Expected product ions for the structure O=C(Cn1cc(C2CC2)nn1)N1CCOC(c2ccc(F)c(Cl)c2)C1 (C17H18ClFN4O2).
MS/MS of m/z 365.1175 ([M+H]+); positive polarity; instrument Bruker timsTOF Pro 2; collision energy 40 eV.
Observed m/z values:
86.0604: 0.26
122.0718: 0.11
143.0067: 0.40
157.0222: 0.45
163.0799: 0.09
186.0490: 0.10
198.0488: 0.78
214.0438: 0.19
216.0593: 0.14
228.0595: 1.00
256.0546: 0.08
365.1178: 0.08
Ion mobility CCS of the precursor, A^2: 186.7
